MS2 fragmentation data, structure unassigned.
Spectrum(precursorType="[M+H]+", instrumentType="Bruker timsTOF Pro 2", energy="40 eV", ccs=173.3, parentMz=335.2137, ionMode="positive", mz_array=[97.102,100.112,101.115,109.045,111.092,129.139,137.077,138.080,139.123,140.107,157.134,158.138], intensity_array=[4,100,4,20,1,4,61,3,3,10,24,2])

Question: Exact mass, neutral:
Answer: 334.2057
Question: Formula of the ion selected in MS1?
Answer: C19H28FN2O2+
Question: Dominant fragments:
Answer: 157.134 C8H17N2O+; 140.107 C8H14NO+; 137.077 C9H10F+; 109.045 C7H6F+; 100.112 C6H14N+
Question: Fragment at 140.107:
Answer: C8H14NO+
Question: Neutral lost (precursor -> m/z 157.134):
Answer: C11H11FO
Question: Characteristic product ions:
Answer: 109.045 = fluorobenzyl
Question: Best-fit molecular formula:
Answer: C19H27FN2O2
Question: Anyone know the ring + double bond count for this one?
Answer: 7
Question: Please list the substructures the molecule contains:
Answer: amide; lactam; benzene ring; aryl fluoride
Question: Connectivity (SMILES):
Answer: CCC1(CC)CNC(=O)C1NC(=O)CC(C)(C)c1ccc(F)cc1
